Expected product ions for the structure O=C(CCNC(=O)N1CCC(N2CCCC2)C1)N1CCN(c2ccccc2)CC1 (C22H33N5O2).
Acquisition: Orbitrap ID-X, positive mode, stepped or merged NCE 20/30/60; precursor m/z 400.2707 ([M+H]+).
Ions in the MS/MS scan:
70.065 8
72.081 3
96.081 2
113.108 32
120.081 3
139.087 4
141.138 100
163.124 7
167.082 2
167.119 4
238.155 3
260.139 3
